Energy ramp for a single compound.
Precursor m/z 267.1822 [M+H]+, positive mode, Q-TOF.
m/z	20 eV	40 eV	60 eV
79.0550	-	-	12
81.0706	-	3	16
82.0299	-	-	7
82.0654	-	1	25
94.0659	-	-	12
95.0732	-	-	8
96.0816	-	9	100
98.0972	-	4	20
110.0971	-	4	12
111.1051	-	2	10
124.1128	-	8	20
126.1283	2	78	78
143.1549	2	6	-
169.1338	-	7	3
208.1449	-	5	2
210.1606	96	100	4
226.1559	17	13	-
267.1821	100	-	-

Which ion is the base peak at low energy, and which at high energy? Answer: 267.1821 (C13H23N4O2+) and 96.0816 (C6H10N+), respectively.
1. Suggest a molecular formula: C13H22N4O2
2. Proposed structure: CCN1CC(NC(=O)Cc2nonc2C)C(C)(C)C1
3. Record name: N-(1-ethyl-4,4-dimethylpyrrolidin-3-yl)-2-(4-methyl-1,2,5-oxadiazol-3-yl)acetamide
